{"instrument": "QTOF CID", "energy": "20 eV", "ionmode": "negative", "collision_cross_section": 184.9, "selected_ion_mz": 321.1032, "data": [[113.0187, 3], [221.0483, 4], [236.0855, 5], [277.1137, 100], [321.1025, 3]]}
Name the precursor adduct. [M-H]-
Exact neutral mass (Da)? 322.1100
Possible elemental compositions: C14H18N4O3S (+1.6 ppm), C11H17ClF2N6O (-4.9 ppm), C12H15FN8S (-6.1 ppm), C10H20ClN6O2P (+9.6 ppm), C10H14N10OS (+9.9 ppm); 62 CHNOPSFCl formulas within 10 ppm
What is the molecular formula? C14H18N4O3S
Can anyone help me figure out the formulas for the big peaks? 277.1137 C13H17N4OS-; 113.0187 C4H5N2S-
From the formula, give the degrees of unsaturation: 8
Proposed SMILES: Cc1cc(C(=O)NCc2nc(C(=O)O)cs2)nn1C(C)(C)C
